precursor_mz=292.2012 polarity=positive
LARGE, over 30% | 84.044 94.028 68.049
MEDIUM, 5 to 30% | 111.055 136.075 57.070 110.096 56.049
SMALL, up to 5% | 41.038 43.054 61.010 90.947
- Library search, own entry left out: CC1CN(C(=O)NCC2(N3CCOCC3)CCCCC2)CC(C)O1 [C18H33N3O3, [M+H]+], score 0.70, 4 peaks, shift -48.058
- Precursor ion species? [M+H]+
- Candidate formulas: C11H26ClN7 (+0.4 ppm), C16H25N3O2 (-2.6 ppm), C9H22FN9O (+2.7 ppm), C9H25N9S (-4.9 ppm)
- Best-fit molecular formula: C16H25N3O2
- For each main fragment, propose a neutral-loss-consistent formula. 94.028 C5H4NO+; 84.044 C4H6NO+; 68.049 C4H6N+
- Which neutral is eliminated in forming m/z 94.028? C11H22N2O
- Diagnostic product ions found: 57.070 = butyl cation
- Functional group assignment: amide; lactam
- Common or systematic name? N-(1-tert-butyl-5-oxopyrrolidin-3-yl)-1-(propan-2-yl)-1H-pyrrole-2-carboxamide
- Structure, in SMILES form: CC(C)n1cccc1C(=O)NC1CC(=O)N(C(C)(C)C)C1
- MS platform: Orbitrap ID-X
- Energy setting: 60% (normalized)
